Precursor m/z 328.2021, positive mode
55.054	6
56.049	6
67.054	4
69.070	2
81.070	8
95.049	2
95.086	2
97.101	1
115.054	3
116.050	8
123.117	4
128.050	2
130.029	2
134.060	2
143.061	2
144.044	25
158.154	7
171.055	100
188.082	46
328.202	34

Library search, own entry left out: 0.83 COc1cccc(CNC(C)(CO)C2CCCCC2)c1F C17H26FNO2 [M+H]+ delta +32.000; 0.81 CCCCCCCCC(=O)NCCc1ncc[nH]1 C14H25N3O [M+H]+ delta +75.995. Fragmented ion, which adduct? [M+H]+. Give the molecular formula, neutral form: C19H25N3O2. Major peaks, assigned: 188.082 C10H10N3O+; 171.055 C10H7N2O+; 158.154 C9H20NO+; 123.117 C9H15+; 81.070 C6H9+; 67.054 C5H7+; 56.049 C3H6N+; 55.054 C4H7+. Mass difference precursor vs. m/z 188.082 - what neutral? C9H16O. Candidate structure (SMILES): CC(C)CC1CC(NC(=O)c2cn[nH]c2-c2ccccc2)CCO1. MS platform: Orbitrap ID-X. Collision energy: merged NCE 15/20/60.
